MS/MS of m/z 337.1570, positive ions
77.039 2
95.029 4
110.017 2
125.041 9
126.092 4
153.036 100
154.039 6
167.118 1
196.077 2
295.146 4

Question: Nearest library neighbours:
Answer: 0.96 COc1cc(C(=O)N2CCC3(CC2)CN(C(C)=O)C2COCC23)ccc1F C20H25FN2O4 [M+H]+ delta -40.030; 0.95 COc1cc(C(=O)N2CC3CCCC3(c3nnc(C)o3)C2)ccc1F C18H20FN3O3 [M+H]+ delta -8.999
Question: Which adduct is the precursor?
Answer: [M+H]+
Question: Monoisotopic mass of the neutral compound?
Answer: 336.1485
Question: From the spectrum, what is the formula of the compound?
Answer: C17H21FN2O4
Question: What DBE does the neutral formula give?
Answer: 8
Question: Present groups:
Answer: amide, methoxy, benzene ring, piperidine, morpholine, aryl fluoride
Question: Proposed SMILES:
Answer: COc1cccc(C(=O)N2CCC3OCCN(C(C)=O)C3C2)c1F
Question: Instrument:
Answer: Bruker timsTOF Pro 2
Question: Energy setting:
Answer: 40 eV
Question: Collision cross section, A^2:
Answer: 173.5
